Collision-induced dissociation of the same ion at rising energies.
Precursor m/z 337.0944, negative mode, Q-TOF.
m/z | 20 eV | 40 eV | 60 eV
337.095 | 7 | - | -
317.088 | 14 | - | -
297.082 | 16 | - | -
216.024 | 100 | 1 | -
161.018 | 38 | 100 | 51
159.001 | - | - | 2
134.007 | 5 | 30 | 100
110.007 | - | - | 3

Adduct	[M-H]-
Formula	C15H16F2N4OS
Smiles	O=C(NCc1nc(-c2ccncc2)cs1)N1CCCC1C(F)F
